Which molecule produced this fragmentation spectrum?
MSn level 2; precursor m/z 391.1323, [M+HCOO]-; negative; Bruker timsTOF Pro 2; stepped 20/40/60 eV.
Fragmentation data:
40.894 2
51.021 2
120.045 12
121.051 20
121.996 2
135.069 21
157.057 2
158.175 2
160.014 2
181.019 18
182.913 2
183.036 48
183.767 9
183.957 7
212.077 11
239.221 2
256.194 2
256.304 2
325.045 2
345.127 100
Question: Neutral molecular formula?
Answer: C18H22N2O3S
Question: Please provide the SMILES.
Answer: CCS(=O)(=O)c1ccc(N2CCN(c3ccc(O)cc3)CC2)cc1
